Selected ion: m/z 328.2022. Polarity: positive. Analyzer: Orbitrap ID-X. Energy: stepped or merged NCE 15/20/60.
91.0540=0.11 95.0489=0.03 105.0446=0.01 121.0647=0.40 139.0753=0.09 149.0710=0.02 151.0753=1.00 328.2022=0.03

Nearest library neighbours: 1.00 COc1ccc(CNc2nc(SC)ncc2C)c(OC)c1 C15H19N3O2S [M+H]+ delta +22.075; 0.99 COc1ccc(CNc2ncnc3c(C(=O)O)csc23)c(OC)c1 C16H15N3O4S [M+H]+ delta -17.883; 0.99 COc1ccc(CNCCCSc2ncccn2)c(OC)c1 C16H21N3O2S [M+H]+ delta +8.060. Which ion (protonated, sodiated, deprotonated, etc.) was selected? [M+H]+. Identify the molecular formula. C19H25N3O2. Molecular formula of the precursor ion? C19H26N3O2+. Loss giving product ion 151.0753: C10H15N3. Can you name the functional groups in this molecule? methoxy, tertiary amine, benzene ring, pyridine, piperazine. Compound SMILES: COc1ccc(CN2CCN(Cc3ccncc3)CC2)c(OC)c1.
